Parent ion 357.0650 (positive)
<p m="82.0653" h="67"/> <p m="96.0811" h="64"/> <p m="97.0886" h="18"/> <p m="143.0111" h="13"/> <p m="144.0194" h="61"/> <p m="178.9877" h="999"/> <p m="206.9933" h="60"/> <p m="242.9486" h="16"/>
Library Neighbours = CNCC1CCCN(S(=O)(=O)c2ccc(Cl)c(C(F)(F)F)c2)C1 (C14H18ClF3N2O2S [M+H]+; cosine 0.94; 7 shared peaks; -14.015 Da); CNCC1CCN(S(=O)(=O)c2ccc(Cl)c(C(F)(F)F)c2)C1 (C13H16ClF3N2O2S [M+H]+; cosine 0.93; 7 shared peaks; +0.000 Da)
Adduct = [M+H]+
Neutral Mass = 356.0573
Formula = C13H16ClF3N2O2S
Fragments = 178.9877 C7H3ClF3+, 96.0811 C6H10N+, 82.0653 C5H8N+
Smiles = c1(C(F)(F)F)ccc(S(=O)(=O)N2CCC(CN)CC2)c(Cl)c1
Instrument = Bruker timsTOF Pro 2
Collision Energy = 60 eV
Ccs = 176.7
